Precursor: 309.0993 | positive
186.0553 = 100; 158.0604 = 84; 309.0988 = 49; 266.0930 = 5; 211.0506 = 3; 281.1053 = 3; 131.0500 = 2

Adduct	[M+H]+
Neutral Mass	308.0909
Formula	C16H12N4O3
Smiles	O=c1c2ccccc2cc(-c2nc(-c3ncoc3C)no2)n1C
Instrument	Bruker timsTOF Pro 2
Collision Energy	20 eV
Ccs	171.9
